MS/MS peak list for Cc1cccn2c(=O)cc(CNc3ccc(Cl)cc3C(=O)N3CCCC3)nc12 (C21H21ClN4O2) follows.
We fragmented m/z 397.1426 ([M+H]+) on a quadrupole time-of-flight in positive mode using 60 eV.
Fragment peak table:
+++ [above 30% of base peak]: 92.050 [C6H6N+], 145.077, 173.072 [C10H9N2O+]. ++ [5-30%]: 119.061 [C7H7N2+], 126.011 [C6H5ClN+], 133.077 [C8H9N2+], 154.006 [C7H5ClNO+], 162.011 [C9H5ClN+], 166.007 [C8H5ClNO+], 234.103 [C15H12N3+], 245.095, 247.111, 262.098 [C16H12N3O+], 263.105, 268.064 [C15H11ClN3+], 270.080 [C15H13ClN3+], 280.064 [C16H11ClN3+]. + [below 5%]: 158.072 [C9H8N3+], 290.093 [C17H12N3O2+], 308.058 [C17H11ClN3O+].
